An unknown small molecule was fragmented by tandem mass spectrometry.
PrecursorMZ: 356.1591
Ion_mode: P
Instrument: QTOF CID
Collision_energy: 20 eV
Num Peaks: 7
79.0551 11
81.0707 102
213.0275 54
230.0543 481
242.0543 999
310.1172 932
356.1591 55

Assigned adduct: [M+H]+. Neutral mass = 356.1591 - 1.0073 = 355.1518 Da.
58 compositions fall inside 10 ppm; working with C17H20F3N3O2 (+3.0 ppm; RDBE 8).
MS2 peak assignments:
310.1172 C15H15F3N3O+, loss of ethanol (C2H6O)
242.0543 C10H7F3N3O+, loss of C7H14O
230.0543 C9H7F3N3O+, loss of C8H14O
213.0275 C9H4F3N2O+, loss of C8H17NO
81.0707 C6H9+, loss of C11H12F3N3O2
Candidate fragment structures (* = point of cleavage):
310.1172 *C1(C)CCN(C(=O)c2cccn3cc(C(F)(F)F)nc23)CC1
230.0543 *N(*)C(=O)c1cccn2cc(C(F)(F)F)nc12
213.0275 *C(=O)c1cccn2cc(C(F)(F)F)nc12
Annotation: n12cccc(C(=O)N3CCC(C)(OCC)CC3)c1nc(C(F)(F)F)c2, C17H20F3N3O2
Closely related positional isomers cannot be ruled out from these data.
